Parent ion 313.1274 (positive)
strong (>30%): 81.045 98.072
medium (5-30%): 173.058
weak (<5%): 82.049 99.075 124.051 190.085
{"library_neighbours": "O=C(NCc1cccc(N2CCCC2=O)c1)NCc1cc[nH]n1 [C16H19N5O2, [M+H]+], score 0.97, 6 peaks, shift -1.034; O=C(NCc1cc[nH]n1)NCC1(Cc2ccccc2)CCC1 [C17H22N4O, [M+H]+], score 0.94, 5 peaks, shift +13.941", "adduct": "[M+H]+", "formula": "C14H15F3N4O", "groups": "urea, benzene ring, pyrazole, trifluoromethyl", "smiles": "n1[nH]ccc1CNC(=O)NCc1ccc(C(F)(F)F)cc1C", "name": "1-{[2-methyl-4-(trifluoromethyl)phenyl]methyl}-3-[(1H-pyrazol-3-yl)methyl]urea", "instrument": "Bruker timsTOF Pro 2", "collision_energy": "20 eV", "ccs": "242.7"}
